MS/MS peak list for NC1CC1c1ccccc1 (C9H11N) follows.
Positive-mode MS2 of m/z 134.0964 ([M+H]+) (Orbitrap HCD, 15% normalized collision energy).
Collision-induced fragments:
115.055|5
117.070|100 "C9H9+"
